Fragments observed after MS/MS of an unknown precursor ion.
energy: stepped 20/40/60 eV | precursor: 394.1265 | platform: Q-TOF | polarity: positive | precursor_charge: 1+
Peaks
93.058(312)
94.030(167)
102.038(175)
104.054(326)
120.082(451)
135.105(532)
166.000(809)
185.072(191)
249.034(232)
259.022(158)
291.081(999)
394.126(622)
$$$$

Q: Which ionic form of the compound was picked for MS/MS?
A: [M+H]+
Q: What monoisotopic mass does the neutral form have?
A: 393.1181
Q: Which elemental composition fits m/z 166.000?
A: C4H8NO2S2+
Q: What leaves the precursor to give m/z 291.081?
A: C4H9NS
Q: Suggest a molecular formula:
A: C18H23N3O3S2
Q: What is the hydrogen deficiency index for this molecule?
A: 9
Q: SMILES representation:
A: CC(C)c1ccccc1NC(=O)c1cc(S(=O)(=O)N2CCSCC2)c[nH]1
Q: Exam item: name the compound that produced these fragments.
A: N-[2-(propan-2-yl)phenyl]-4-(thiomorpholine-4-sulfonyl)-1H-pyrrole-2-carboxamide
